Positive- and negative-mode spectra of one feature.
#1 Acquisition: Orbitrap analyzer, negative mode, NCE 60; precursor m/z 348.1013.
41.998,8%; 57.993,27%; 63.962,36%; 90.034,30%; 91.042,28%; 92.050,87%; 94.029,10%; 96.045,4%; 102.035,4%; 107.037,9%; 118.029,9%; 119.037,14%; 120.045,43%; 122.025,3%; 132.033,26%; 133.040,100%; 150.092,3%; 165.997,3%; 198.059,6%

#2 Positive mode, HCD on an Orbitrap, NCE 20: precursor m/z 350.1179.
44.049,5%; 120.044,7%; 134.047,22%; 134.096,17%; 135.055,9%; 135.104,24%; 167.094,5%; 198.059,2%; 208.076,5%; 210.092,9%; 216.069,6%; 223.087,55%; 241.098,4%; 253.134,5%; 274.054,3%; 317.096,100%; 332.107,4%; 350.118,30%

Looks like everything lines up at 349.1086 from 348.1013 as [M-H]-; 349.1106 from 350.1179 as [M+H]+ neutral.
Assigned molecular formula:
C16H19N3O4S
Top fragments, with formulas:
from the [M+H]+ precursor, 317.096 C16H17N2O3S+, 135.104 C9H13N+, 135.055 C7H7N2O+, 134.096 C9H12N+, 134.047 C7H6N2O+
Which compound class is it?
Benzenesulfonamides
Canonical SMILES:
CN(C)Cc1ccc(S(=O)(=O)n2ccc(C=CC(=O)NO)c2)cc1
Compound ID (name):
Resminostat
